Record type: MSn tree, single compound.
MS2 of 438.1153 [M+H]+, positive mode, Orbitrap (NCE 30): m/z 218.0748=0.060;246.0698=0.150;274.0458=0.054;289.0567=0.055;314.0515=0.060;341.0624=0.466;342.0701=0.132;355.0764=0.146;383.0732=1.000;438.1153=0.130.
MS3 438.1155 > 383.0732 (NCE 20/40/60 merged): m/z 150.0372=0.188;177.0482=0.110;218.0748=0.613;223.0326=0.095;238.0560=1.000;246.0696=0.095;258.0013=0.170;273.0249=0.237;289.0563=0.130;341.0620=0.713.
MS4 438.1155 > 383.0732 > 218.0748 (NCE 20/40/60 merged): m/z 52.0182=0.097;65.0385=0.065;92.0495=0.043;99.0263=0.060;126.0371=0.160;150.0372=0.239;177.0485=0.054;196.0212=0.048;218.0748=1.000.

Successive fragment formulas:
C22H21ClN5OS+ -(C3H5N)-> C19H16ClN4OS+ -(C8H4ClNO)-> C11H12N3S+
{"formula": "C22H20ClN5OS", "name": "(+)-JQ1 PA", "smiles": "C#CCNC(=O)CC1N=C(c2ccc(Cl)cc2)c2c(sc(C)c2C)-n2c(C)nnc21"}
